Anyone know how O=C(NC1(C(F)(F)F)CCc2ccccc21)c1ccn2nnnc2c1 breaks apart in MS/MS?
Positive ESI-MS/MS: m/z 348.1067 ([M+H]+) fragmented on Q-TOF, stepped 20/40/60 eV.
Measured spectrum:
#1 115.055  97%
#2 133.045  25%
#3 137.059  19%
#4 183.043  36%
#5 184.050  100%
#6 205.076  17%
#7 206.083  14%
#8 207.090  45%
#9 208.076  37%
#10 209.072  17%
#11 235.070  19%
#12 236.077  13%
#13 250.098  60%
#14 251.105  75%
#15 260.081  13%
#16 263.062  39%
#17 277.095  26%
#18 280.089  19%
#19 320.101  52%
#20 348.107  14%
